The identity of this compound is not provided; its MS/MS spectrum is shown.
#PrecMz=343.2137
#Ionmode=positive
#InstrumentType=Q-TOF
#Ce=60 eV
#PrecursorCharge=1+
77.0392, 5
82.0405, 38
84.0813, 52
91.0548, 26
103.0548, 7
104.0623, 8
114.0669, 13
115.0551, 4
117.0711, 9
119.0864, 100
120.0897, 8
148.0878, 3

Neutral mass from [M+H]+: 343.2137 - 1.0073 = 342.2064 Da.
Exam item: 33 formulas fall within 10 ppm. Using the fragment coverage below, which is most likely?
C16H27FN4O3 -0.9 ppm, 98%
C19H26N4O2 +2.5 ppm, 100%
C12H23FN10O +7.0 ppm, 100%
C16H30N4O2S -7.4 ppm, 98%
Result: C19H26N4O2 (+2.5 ppm, RDBE 9). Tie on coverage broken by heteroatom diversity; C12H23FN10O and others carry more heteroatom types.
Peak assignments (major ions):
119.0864 C9H11+, loss of C10H16N4O2
117.0711 C9H9+, loss of C10H18N4O2
114.0669 C4H8N3O+, loss of C15H19NO
104.0623 C8H8+, loss of C11H19N4O2
103.0548 C8H7+, loss of C11H20N4O2
91.0548 C7H7+, loss of C12H20N4O2; benzyl/tropylium
84.0813 C5H10N+, loss of C14H17N3O2; tetrahydropyridinium (piperidine type)
82.0405 C3H4N3+, loss of C16H23NO2
77.0392 C6H5+, loss of C13H22N4O2; phenyl
Substructures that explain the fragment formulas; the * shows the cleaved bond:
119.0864 *Cc1c(C)cccc1C
117.0711 *Cc1c(C)cccc1C
114.0669 *c1nc(COC)n[nH]1
104.0623 *c1c(C)cccc1C
Everything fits COCc1n[nH]c(C2CCCCN2C(=O)Cc2c(C)cccc2C)n1, a C19H26N4O2 molecule.
